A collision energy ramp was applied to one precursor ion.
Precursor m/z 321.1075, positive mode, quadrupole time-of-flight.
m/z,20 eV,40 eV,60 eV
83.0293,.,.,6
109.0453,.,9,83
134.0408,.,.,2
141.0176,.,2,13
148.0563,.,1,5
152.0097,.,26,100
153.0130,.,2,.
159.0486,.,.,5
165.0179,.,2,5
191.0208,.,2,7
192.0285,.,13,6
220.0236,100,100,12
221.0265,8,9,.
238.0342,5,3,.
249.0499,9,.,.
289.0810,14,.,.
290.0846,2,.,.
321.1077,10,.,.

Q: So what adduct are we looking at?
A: [M+H]+
Q: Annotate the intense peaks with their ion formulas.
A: 289.0810 C15H14FN2OS+; 220.0236 C11H7FNOS+; 192.0285 C10H7FNS+; 109.0453 C7H6F+
Q: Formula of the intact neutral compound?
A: C16H17FN2O2S
Q: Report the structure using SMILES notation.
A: O(C)CC1CCN1C(=O)c1csc(Cc2ccccc2F)n1
